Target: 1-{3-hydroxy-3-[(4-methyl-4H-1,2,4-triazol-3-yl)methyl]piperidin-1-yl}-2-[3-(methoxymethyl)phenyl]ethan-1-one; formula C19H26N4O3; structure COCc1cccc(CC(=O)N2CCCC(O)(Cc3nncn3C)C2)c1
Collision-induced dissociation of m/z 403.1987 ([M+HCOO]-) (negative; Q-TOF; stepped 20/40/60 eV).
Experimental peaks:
m/z|rel_int|annotation
403.1930|84|
260.1292|999|C15H18NO3-
161.0601|108|C10H9O2-
117.0709|22|C9H9-
96.0573|61|C4H6N3-
81.0335|25|C5H5O-
